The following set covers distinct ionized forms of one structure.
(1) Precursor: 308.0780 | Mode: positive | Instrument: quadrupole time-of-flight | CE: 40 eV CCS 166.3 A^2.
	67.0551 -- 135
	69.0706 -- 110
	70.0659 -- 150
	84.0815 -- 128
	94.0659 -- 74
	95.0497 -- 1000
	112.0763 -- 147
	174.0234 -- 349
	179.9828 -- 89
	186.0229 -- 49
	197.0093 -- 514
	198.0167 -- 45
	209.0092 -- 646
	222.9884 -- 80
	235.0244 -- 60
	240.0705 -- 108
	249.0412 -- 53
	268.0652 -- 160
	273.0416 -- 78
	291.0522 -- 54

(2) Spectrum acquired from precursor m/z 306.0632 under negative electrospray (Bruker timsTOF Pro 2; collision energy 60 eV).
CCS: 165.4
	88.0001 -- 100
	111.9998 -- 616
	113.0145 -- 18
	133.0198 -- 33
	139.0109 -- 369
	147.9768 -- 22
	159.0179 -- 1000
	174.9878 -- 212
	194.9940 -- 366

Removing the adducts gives 307.0707 from 308.0780 as [M+H]+; 307.0705 from 306.0632 as [M-H]-.
1. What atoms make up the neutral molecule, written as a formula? C12H13ClF3N3O
2. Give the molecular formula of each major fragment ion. from the [M-H]- precursor, 194.9940 C6H3ClF3N2-, 174.9878 C6H2ClF2N2-, 159.0179 C6H2F3N2-, 139.0109 C6HF2N2-
3. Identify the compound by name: (6R)-6-({[3-chloro-5-(trifluoromethyl)pyridin-2-yl]amino}methyl)piperidin-2-one
4. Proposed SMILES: O=C1CCCC(CNc2ncc(C(F)(F)F)cc2Cl)N1
